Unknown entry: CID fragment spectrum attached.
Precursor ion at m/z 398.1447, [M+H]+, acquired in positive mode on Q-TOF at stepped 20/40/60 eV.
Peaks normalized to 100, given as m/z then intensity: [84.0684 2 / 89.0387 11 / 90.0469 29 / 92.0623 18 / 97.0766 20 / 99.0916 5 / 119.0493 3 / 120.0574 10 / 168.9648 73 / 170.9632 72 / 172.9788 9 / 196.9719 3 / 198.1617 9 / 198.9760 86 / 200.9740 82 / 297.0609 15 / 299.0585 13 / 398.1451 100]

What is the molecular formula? C18H28BrN3O2
Top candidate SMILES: CCC(C)NC(=O)CN1CCN(Cc2cc(Br)ccc2OC)CC1
